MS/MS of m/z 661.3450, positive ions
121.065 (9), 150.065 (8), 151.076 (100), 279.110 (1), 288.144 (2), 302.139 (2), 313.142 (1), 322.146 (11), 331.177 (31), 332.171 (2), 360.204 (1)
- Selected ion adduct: [2M+H]+
- Chemical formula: C17H22N4O3
- Any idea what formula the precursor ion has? C34H45N8O6+
- Main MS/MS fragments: 331.177 C17H23N4O3+; 151.076 C9H11O2+; 121.065 C8H9O+
- What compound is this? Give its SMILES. COc1ccc(CN(C)C(=O)C2CCc3nncn3C2)c(OC)c1
- MS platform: Bruker timsTOF Pro 2
- Collision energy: 60 eV
- CCS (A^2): 252.5
